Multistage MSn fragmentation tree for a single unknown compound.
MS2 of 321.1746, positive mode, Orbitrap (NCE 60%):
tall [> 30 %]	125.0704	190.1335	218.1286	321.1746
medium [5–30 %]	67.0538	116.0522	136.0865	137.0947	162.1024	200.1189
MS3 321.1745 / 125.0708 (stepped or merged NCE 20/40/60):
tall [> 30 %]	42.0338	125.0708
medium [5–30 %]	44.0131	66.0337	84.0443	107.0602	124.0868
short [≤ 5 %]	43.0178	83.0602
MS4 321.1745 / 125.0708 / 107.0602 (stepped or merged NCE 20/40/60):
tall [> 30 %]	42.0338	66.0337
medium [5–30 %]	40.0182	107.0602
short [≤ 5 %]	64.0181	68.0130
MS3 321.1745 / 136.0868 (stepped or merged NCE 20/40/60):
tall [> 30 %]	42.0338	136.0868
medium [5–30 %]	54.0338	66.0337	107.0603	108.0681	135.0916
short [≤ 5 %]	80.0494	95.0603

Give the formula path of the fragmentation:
C16H25N4OS+, minus C10H16N2S gives C6H9N2O+, minus H2O gives C6H7N2+
C16H25N4OS+, minus C9H15NOS gives C7H10N3+
Adduct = [M+H]+
Formula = C16H24N4OS
Smiles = Cc1cc(N2CCCC(C(=O)N3CCSCC3)C2)nc(C)n1
